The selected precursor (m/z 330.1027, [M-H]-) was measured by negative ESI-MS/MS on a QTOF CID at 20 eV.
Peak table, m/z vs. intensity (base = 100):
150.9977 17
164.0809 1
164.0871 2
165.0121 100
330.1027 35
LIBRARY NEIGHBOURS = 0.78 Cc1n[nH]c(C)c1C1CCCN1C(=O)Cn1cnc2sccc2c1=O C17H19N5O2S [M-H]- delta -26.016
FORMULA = C15H17N5O2S
GROUPS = amide; thiophene; pyrazole; pyrimidine
SMILES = Cc1c(C(C)NC(=O)Cn2cnc3sccc3c2=O)cnn1C
NAME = N-[1-(1,5-dimethyl-1H-pyrazol-4-yl)ethyl]-2-{4-oxo-3H,4H-thieno[2,3-d]pyrimidin-3-yl}acetamide
